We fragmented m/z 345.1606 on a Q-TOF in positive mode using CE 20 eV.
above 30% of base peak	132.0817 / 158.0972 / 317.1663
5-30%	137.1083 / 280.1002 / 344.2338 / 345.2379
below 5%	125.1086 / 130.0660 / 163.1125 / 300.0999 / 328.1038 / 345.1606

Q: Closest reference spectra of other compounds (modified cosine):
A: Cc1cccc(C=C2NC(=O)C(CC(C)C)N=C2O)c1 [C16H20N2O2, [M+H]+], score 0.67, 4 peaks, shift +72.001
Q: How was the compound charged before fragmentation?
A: [M+H-NH3]+
Q: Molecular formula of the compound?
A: C22H23N3O2
Q: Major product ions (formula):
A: 317.1663 C21H21N2O+; 158.0972 C11H12N+; 132.0817 C9H10N+
Q: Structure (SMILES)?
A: CCn1cc(CC(=O)N2Cc3ccccc3CC2C(N)=O)c2ccccc21
